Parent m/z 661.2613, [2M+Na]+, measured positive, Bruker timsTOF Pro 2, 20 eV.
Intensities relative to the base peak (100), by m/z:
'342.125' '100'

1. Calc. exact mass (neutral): 319.1354
2. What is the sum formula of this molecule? C16H21N3O2S
